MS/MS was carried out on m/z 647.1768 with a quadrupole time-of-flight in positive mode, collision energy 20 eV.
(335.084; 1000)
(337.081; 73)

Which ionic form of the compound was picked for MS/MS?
[2M+Na]+
Exact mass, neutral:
312.0932
Formula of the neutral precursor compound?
C17H16N2O2S
